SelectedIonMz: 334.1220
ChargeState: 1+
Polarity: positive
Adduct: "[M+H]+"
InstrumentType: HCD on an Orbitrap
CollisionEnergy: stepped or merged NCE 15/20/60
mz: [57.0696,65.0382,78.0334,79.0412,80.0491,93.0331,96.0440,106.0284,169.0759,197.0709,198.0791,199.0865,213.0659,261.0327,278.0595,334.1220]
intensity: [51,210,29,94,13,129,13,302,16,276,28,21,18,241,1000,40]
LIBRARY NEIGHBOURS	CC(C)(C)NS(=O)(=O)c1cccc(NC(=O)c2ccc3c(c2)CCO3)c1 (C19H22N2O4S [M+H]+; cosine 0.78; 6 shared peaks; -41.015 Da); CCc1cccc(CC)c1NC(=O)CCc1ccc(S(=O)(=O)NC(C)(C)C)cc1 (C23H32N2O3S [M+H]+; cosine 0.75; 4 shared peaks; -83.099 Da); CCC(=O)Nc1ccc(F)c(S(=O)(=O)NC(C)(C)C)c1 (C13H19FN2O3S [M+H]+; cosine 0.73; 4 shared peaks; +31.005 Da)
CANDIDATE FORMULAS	C16H19N3O3S (0.0 ppm), C11H22F2NO6P (-1.7 ppm), C9H25ClN5O2PS (-2.4 ppm), C17H12FN7 (+2.7 ppm), C13H26ClF2NS2 (-4.8 ppm); 35 CHNOPSFCl formulas within 5 ppm
FORMULA	C16H19N3O3S
FRAGMENTS	278.0595 C12H12N3O3S+, 197.0709 C12H9N2O+, 106.0284 C6H4NO+
DIAGNOSTIC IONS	57.0696 = butyl cation
SMILES	CC(C)(C)NS(=O)(=O)c1ccc(NC(=O)c2ccncc2)cc1
